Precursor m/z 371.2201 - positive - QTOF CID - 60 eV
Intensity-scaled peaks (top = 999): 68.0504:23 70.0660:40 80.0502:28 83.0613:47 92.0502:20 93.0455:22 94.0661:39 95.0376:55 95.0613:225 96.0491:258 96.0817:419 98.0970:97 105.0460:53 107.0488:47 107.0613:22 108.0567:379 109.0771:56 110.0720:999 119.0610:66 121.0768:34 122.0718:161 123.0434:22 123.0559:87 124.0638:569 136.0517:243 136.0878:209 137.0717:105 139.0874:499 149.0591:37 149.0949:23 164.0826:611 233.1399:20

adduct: [M+H]+
neutral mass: 370.2117
precursor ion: C19H27N6O2+
fragments: 164.0826 C8H10N3O+, 139.0874 C7H11N2O+, 110.0720 C5H8N3+, 108.0567 C5H6N3+, 96.0817 C6H10N+
formula: C19H26N6O2
rdbe: 10
groups: lactam; tertiary amine; pyridine; pyrrolidine; pyrazole
smiles: CN(C)c1ncccc1OC1CCN(C2CCN(c3cnn(C)c3)C2=O)C1
